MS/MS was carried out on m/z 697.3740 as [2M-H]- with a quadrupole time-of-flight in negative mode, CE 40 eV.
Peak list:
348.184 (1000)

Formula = C20H23N5O
Fragments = 348.184 C20H22N5O-
